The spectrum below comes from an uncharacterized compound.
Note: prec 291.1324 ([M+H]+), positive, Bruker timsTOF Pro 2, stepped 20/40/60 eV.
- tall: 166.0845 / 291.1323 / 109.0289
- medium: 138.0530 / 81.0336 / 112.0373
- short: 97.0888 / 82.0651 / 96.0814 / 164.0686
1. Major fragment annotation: 166.0845 C7H11F3N+, 138.0530 C5H7F3N+, 109.0289 C6H5O2+
2. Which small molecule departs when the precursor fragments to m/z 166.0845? C6H7NO2
3. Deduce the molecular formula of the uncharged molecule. C13H17F3N2O2
4. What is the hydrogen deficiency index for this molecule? 5
5. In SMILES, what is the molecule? Cc1cc(C(=O)NC2CCC(C(F)(F)F)N(C)C2)co1
